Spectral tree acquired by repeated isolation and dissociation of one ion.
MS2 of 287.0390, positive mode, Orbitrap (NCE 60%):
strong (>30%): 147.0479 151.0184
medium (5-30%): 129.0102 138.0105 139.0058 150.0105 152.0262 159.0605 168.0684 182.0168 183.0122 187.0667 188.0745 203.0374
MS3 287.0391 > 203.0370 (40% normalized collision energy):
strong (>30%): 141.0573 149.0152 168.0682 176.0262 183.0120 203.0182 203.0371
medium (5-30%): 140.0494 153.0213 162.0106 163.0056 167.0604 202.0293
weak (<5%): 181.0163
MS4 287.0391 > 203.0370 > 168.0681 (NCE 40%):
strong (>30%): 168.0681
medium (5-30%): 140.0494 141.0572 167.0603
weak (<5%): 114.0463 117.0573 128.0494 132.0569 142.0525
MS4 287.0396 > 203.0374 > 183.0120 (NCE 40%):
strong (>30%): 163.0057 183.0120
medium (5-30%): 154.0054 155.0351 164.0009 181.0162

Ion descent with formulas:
C12H10ClF2N2O2+ -(CH2F2O2)-> C11H8ClN2+ -(Cl)-> C11H8N2+
Adduct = [M+H]+
Formula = C12H9ClF2N2O2
Smiles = Cc1nn(-c2ccccc2Cl)c(C(F)F)c1C(=O)O
